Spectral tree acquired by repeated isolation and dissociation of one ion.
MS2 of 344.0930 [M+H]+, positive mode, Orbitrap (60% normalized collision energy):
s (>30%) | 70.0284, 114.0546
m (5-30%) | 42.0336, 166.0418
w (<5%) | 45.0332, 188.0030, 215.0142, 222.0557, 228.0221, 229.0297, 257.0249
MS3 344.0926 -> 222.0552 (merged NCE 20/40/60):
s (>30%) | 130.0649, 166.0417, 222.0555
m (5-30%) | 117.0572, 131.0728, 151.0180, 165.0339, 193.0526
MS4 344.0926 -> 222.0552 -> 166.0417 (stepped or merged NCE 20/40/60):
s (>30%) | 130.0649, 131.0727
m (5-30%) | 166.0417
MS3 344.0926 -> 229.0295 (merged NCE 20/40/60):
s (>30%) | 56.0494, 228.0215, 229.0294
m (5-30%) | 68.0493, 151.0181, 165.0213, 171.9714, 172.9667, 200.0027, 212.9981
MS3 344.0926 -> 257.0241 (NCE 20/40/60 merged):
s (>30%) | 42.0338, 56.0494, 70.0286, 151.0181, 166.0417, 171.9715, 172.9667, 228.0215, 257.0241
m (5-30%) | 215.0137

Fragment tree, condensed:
C15H20Cl2N3O2+ -(C5H9NO2)-> C10H11Cl2N2+
C15H20Cl2N3O2+ -(C4H9NO)-> C11H11Cl2N2O+
1. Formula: C15H19Cl2N3O2
2. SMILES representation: O=C(N1CCOCC1)N1CCN(c2ccc(Cl)c(Cl)c2)CC1
